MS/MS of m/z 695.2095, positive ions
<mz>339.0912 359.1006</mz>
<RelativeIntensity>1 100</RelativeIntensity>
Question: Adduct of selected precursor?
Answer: [2M+Na]+
Question: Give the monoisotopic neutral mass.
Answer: 336.1108
Question: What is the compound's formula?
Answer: C17H18F2N2OS
Question: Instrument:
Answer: Bruker timsTOF Pro 2
Question: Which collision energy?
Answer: stepped 20/40/60 eV
Question: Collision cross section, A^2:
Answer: 261.0
